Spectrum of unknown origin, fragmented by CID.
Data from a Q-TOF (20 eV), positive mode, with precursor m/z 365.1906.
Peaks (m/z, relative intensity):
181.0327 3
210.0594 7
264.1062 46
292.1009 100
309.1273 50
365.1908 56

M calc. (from [M+H]+): 365.1906 - 1.0073 = 364.1833 Da
53 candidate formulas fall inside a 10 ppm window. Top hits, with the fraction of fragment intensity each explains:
C12H28N8OS2 +1.6 ppm, 100%
C19H28N2O3S +3.5 ppm, 100%
C11H24N8O6 +4.0 ppm, 100%
C20H21FN6 +5.9 ppm, 100%
C16H26F2N2O5 +6.4 ppm, 100%
C19H28N2O3S or C11H24N8O6? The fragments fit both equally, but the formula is C19H28N2O3S (+3.5 ppm, RDBE 7).
Annotated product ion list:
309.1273 C15H21N2O3S+, loss of butene (C4H8)
292.1009 C15H18NO3S+, loss of C4H11N
264.1062 C14H18NO2S+, loss of C5H11NO
210.0594 C10H12NO2S+, loss of C9H17NO
181.0327 C9H9O2S+, loss of C10H20N2O
Rough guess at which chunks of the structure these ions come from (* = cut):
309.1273 *NC(=O)C1CCN(S(=O)(=O)c2ccc3c(c2)CCC3)CC1
292.1009 *C(=O)C1CCN(S(=O)(=O)c2ccc3c(c2)CCC3)CC1
264.1062 *C1CCN(S(=O)(=O)c2ccc3c(c2)CCC3)CC1
181.0327 *S(=O)(=O)c1ccc2c(c1)CCC2
Confirmed: C1CC(C(=O)NC(C)(C)C)CCN1S(=O)(=O)c1ccc2c(c1)CCC2 (C19H28N2O3S).
